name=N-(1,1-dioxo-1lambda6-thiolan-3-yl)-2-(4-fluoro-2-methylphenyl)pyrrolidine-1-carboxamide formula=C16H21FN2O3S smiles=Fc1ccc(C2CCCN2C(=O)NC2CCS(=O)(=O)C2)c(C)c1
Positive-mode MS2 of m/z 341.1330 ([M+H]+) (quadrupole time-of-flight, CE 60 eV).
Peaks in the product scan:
	peak 70.0660 / 6 = C4H8N+
	peak 77.0392 / 4
	peak 103.0551 / 8
	peak 109.0456 / 34 = C7H6F+
	peak 115.0547 / 10 = C9H7+
	peak 123.0611 / 100 = C8H8F+
	peak 128.0631 / 17
	peak 133.0461 / 16 = C9H6F+
	peak 135.0615 / 24 = C9H8F+
	peak 137.0408 / 6
	peak 143.0862 / 7
	peak 146.0535 / 11 = C10H7F+
	peak 147.0612 / 22 = C10H8F+
	peak 148.0692 / 44 = C10H9F+
	peak 161.0769 / 7 = C11H10F+
	peak 163.0929 / 19 = C11H12F+
